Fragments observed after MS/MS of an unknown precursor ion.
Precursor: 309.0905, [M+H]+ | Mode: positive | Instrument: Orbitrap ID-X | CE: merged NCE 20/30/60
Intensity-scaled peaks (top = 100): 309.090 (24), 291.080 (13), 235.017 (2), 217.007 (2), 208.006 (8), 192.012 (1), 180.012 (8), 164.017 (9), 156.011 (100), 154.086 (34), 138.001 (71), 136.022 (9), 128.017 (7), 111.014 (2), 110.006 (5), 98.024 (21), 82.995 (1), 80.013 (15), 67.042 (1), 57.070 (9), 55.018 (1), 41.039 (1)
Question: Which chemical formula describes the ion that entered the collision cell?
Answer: C14H17N2O4S+
Question: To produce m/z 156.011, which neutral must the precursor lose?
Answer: C8H11NO2
Question: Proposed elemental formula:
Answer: C14H16N2O4S
Question: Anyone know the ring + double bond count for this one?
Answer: 8
Question: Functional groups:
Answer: carboxylic acid; imide; thioether; pyridine
Question: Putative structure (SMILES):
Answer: CCCCN1C(=O)CC(Sc2ncccc2C(=O)O)C1=O
